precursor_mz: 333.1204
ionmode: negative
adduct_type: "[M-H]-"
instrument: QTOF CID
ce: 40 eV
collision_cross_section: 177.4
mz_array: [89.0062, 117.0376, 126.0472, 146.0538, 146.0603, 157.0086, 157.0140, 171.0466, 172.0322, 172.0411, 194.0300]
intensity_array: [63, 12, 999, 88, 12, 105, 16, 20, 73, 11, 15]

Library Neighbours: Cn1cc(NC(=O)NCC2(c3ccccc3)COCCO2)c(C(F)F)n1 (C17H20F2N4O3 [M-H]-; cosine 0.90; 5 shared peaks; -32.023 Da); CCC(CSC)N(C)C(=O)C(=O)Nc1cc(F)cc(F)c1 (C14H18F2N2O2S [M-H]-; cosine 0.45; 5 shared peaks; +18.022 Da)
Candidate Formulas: C15H18N4O5 (-0.1 ppm), C13H20F2N4O2S (+0.5 ppm), C13H15FN8O2 (-7.6 ppm), C10H22Cl2F2N6 (+7.7 ppm); 64 CHNOPSFCl formulas within 10 ppm
Formula: C13H20F2N4O2S
Precursor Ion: C13H19F2N4O2S-
Smiles: C1CC(OCCNC(=O)Nc2cn(C)nc2C(F)F)CCS1
